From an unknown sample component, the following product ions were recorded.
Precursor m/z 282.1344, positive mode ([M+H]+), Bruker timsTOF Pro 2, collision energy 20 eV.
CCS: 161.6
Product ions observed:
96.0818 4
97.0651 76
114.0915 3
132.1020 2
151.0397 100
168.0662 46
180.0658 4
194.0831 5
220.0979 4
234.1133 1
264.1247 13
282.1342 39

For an [M+H]+ ion, the uncharged species has mass 282.1344 - 1.0073 = 281.1271 Da.
The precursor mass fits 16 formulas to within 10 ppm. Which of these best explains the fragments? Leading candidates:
C14H19NO5 +2.8 ppm, 100%
C12H21F2NO2S +3.6 ppm, 100%
C9H20ClN5O3 +5.9 ppm, 43%
C12H16FN5O2 -6.0 ppm, 61%
C8H20N5O4P +6.5 ppm, 43%
Rather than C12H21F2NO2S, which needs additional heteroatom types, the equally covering C14H19NO5 is selected (+2.8 ppm, RDBE 6).
My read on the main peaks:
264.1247 C14H18NO4+, loss of water (H2O)
194.0831 C10H12NO3+, loss of C4H8O2
168.0662 C8H10NO3+, loss of C6H10O2
151.0397 C8H7O3+, loss of C6H13NO2
97.0651 C6H9O+, loss of C8H11NO4
Give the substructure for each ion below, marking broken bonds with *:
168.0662 *NC(=O)c1cccc(OC)c1O
151.0397 *C(=O)c1cccc(OC)c1O
97.0651 *CC1(*)CCOC1C
Answer: C14H19NO5, COc1cccc(C(=O)NCC2(O)CCOC2C)c1O
